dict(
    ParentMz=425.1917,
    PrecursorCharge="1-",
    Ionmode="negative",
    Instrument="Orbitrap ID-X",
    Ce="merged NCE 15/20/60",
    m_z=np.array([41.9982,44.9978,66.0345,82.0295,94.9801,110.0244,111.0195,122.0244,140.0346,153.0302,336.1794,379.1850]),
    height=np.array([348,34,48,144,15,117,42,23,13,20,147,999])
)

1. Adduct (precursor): [M+HCOO]-
2. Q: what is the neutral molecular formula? C19H28N2O6
3. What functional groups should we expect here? alcohol, pyrimidine, prenyl
4. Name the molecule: Simamycin
5. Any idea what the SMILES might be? CC(C)=CCCC(C)=CCOCC1OC(n2ccc(=O)[nH]c2=O)C(O)C1O
